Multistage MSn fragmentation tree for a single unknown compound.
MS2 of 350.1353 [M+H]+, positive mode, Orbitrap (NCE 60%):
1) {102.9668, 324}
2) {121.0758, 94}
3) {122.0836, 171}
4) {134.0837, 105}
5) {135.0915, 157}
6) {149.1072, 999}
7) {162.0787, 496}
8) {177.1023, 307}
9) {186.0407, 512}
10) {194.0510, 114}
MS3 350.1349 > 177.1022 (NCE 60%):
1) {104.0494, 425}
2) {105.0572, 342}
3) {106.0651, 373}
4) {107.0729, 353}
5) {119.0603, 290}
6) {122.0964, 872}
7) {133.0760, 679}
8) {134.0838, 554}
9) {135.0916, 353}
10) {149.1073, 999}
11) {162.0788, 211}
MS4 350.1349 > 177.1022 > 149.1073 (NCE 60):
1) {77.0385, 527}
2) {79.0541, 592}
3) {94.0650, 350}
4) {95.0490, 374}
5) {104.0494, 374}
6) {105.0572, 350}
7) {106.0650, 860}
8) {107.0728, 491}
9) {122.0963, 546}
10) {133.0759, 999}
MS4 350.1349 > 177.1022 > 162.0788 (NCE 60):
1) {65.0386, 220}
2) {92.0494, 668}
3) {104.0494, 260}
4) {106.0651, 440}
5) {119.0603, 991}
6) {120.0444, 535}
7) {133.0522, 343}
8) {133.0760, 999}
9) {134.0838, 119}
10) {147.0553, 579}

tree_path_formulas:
C17H24N3OS2+ -(C7H11NS2)-> C10H13N2O+ -(CO)-> C9H13N2+
C17H24N3OS2+ -(C7H11NS2)-> C10H13N2O+ -(CH3)-> C9H10N2O+
Question: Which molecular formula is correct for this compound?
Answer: C17H23N3OS2
Question: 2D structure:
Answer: CN(C)c1ccc(NC(=O)CSc2nc(C(C)(C)C)cs2)cc1
